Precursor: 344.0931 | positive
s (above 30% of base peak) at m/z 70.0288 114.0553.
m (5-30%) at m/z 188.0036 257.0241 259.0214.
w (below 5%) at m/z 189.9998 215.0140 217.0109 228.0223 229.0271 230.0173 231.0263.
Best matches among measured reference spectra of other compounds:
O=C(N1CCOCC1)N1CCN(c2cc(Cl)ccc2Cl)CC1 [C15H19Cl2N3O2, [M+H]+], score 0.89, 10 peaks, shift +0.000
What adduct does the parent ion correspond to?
[M+H]+
Provide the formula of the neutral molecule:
C15H19Cl2N3O2
Structural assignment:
N1(C(=O)N2CCN(c3cccc(Cl)c3Cl)CC2)CCOCC1
Instrument:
Bruker timsTOF Pro 2
CE:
40 eV
CCS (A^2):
174.6
